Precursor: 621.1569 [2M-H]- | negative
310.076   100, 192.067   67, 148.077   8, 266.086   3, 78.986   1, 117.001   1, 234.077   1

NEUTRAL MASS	311.0827
FORMULA	C14H17NO5S
PRECURSOR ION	C28H33N2O10S2-
FRAGMENTS	310.076 C14H16NO5S-, 266.086 C13H16NO3S-, 192.067 C10H10NO3-, 148.077 C9H10NO-
SMILES	O=C(O)c1ccc(CCC(=O)NC2CCS(=O)(=O)C2)cc1
INSTRUMENT	Bruker timsTOF Pro 2
COLLISION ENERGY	40 eV
CCS	235.7
